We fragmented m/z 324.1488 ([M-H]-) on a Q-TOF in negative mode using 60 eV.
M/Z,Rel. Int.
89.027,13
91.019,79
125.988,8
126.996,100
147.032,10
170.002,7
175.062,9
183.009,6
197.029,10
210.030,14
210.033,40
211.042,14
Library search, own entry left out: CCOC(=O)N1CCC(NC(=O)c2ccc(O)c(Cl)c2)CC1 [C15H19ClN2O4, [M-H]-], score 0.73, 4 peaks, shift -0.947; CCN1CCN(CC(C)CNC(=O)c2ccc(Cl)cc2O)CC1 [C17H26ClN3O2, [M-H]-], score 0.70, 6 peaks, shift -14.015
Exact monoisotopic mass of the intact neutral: 325.1557
Suggest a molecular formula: C16H24ClN3O2
Contained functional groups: amide; phenol; tertiary amine; benzene ring; piperazine; aryl chloride
Candidate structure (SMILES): CC(CNC(=O)c1ccc(Cl)cc1O)CN1CCN(C)CC1
